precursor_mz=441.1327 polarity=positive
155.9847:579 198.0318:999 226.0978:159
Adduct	[M+H]+
Formula	C22H21ClN4O4
Fragments	226.0978 C13H12N3O+
Rdbe	14
Class	Indoles and derivatives / N-alkylindoles
Smiles	CC(C)Oc1ncc(-c2nc(-c3cccc4c3ccn4CCCC(=O)O)no2)cc1Cl
Instrument	Orbitrap ID-X
Collision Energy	NCE 15
